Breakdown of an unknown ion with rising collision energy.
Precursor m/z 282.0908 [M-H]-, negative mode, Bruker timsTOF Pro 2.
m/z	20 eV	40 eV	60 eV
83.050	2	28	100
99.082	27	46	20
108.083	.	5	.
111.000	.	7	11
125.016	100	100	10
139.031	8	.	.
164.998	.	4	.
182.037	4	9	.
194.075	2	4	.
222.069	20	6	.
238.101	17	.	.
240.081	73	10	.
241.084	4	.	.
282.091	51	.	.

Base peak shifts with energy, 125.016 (C7H6Cl-) first, then 83.050 (C5H7O-) at the top of the ramp.
1. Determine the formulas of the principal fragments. 240.081 C12H15ClNO2-; 238.101 C13H17ClNO-; 222.069 C12H13ClNO-; 125.016 C7H6Cl-; 111.000 C6H4Cl-; 99.082 C6H11O-; 83.050 C5H7O-
2. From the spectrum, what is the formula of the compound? C14H18ClNO3
3. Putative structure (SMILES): CC(=O)N(Cc1ccc(Cl)cc1)C(C(=O)O)C(C)C
